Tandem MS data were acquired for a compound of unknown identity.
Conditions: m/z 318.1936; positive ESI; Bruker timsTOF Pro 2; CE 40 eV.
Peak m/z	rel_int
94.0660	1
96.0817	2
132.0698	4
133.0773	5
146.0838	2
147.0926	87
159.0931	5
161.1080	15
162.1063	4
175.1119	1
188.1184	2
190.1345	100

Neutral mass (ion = [M+H]+): 318.1936 - 1.0073 = 317.1863 Da.
Accurate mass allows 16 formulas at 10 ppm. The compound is C16H23N5O2 (+3.6 ppm, 8 rings plus double bonds).
Consistent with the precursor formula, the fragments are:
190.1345 C11H16N3+, loss of C5H8N2O2
161.1080 C10H13N2+, loss of C6H11N3O2
159.0931 C10H11N2+, loss of C6H13N3O2
147.0926 C9H11N2+, loss of C7H13N3O2
133.0773 C8H9N2+, loss of C8H15N3O2
Product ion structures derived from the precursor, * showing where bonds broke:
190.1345 *CN1CCC(c2nccc(C)n2)CC1
161.1080 *CCC(CC*)c1nccc(C)n1
159.0931 *CCC(CC*)c1nccc(C)n1
Confirmed: n1c(C)ccnc1C1CCN(CC(=O)N2CCNC(=O)C2)CC1 (C16H23N5O2).
